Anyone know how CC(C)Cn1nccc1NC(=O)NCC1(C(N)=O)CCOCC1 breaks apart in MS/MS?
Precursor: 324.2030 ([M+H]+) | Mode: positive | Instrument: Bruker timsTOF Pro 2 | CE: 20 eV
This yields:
strong (>30%): 166.0982 159.1136
medium (5-30%): 324.2034 307.1771 279.1819 142.0869 110.0358
CCS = 177.6
